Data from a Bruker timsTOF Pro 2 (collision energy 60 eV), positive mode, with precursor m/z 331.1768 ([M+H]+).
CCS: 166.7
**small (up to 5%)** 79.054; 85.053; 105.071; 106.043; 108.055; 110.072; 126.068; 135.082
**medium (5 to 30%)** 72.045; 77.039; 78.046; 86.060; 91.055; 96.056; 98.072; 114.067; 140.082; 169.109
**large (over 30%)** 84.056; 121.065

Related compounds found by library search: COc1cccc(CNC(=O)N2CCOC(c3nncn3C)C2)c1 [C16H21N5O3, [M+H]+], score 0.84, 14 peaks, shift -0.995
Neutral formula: C17H22N4O3
Which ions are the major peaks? 121.065 C8H9O+, 98.072 C4H8N3+, 96.056 C4H6N3+, 86.060 C4H8NO+, 84.056 C3H6N3+
Identify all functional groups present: amide; methoxy; benzene ring; morpholine
What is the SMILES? COc1ccc(CCC(=O)N2CCOC(c3nncn3C)C2)cc1
